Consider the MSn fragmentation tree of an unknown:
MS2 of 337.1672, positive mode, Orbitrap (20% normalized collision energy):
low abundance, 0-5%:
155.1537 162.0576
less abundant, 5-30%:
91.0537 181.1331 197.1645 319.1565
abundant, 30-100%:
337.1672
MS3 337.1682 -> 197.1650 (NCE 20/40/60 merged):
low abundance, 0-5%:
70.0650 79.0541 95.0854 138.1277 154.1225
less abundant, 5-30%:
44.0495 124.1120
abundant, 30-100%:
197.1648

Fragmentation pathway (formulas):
C18H26ClN2O2+ -(C7H5ClO)-> C11H21N2O+
adduct	[M+H]+
formula	C18H25ClN2O2
smiles	CN1CCCC1C1CCCN1C(=O)CC(O)c1ccc(Cl)cc1
